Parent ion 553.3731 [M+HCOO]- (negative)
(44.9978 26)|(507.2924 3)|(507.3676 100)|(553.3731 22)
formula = C30H52O6
rdbe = 5
np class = Terpenoids; Triterpenoids; Lanostane, Tirucallane and Euphane triterpenoids
groups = alcohol, steroid-type tetracycle
smiles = CC(C)(O)C(O)CCC(CO)C1CCC2(C)C3=C(CC(O)C12C)C1(C)CC(O)C(O)C(C)(C)C1CC3
name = Fasciculol C
main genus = Psilocybe
instrument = Orbitrap ID-X
collision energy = NCE 20%
